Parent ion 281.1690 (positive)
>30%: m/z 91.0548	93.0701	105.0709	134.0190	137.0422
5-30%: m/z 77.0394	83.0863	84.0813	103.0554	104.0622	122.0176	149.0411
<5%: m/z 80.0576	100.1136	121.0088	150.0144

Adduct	[M+H]+
Formula	C15H24N2OS
Precursor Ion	C15H25N2OS+
Smiles	Cc1ccccc1SCC(=O)NC(C)(CN)C(C)C
Instrument	Bruker timsTOF Pro 2
Collision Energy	60 eV
Ccs	164.6
